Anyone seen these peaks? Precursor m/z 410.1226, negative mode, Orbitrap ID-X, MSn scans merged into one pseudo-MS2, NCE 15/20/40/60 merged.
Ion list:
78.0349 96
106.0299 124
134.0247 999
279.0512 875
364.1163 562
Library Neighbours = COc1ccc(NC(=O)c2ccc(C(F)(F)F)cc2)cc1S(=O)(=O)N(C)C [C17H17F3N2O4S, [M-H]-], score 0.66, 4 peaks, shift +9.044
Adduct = [M+HCOO]-
Candidate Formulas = C14H21F6NOS (-1.1 ppm), C10H20F4N5O3P (+1.1 ppm), C19H18F3NO3 (+1.4 ppm), C25H19NS (+1.6 ppm), C9H19F4N7O2S (-3.6 ppm); 50 CHNOPSFCl formulas within 5 ppm
Formula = C19H18F3NO3
Groups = amide, benzene ring, trifluoromethyl
Smiles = O=C(Nc1ccc(OCC2CCCO2)cc1)c1cccc(C(F)(F)F)c1
